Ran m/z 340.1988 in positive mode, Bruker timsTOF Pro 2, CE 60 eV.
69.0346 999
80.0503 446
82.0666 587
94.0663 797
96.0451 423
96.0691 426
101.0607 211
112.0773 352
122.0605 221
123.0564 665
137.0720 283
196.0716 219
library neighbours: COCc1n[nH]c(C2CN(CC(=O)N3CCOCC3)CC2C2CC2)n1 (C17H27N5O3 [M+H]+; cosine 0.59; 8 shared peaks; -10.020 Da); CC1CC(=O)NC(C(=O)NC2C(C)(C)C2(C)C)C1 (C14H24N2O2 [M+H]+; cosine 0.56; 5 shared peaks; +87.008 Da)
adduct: [M+H]+
formula: C15H25N5O4
rdbe: 6
smiles: C(C)(C)C(NC(=O)c1cn(C2COCC2OC)nn1)C(=O)NCC
